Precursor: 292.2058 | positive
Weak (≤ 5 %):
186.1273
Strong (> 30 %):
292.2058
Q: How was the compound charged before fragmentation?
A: [M+H-H2O]+
Q: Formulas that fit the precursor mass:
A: C21H27NO (-0.6 ppm), C13H31N3O3S (+1.5 ppm), C16H27F4N (+3.6 ppm), C14H24FN7 (+4.4 ppm); 7 CHNOPSFCl formulas within 5 ppm
Q: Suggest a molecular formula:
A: C21H27NO
Q: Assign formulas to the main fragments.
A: 186.1273 C13H16N+
Q: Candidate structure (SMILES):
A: Cc1cc(C)cc(C(O)(c2cc(C)cc(C)c2)C2CCCN2)c1
Q: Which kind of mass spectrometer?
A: Orbitrap ID-X
Q: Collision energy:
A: 20% (normalized)
